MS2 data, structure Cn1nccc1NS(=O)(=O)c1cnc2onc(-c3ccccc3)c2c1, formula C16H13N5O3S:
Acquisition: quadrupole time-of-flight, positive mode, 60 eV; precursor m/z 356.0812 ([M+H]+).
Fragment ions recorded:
96.056 1000 C4H6N3+;
140.050 308;
168.069 239;
195.056 183 C12H7N2O+;
141.057 172;
77.039 163 C6H5+;
69.046 126 C3H5N2+;
128.050 105
